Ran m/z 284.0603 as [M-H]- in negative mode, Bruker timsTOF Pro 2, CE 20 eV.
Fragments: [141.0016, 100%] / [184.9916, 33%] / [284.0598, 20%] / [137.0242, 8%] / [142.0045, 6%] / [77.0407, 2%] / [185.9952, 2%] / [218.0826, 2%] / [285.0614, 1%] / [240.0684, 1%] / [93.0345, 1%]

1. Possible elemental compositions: C12H15NO5S (+1.7 ppm), C11H16N3O2PS (-8.8 ppm), C18H8FN3 (-9.3 ppm); 34 CHNOPSFCl formulas within 10 ppm
2. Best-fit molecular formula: C12H15NO5S
3. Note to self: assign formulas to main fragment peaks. 184.9916 C7H5O4S-, 141.0016 C6H5O2S-
4. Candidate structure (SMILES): CCC1(O)CN(S(=O)(=O)c2ccc(C(=O)O)cc2)C1
